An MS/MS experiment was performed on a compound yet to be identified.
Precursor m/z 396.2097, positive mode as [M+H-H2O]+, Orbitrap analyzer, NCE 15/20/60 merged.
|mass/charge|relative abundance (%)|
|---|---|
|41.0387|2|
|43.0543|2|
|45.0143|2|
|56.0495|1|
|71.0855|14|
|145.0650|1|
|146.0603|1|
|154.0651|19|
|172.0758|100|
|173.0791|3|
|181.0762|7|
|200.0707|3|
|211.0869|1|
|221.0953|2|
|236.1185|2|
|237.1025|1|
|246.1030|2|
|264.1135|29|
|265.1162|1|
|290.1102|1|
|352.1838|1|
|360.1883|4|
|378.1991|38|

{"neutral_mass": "413.2122", "precursor_ion": "C21H27BN3O4+", "fragments": "378.1991 C21H25BN3O3+; 264.1135 C16H14N3O+; 154.0651 C11H8N+", "formula": "C21H28BN3O5", "smiles": "OC(C)C(NC(=O)c1cccc(-c2ccccc2)n1)C(=O)NC(CC(C)C)B(O)O", "name": "Delanzomib"}
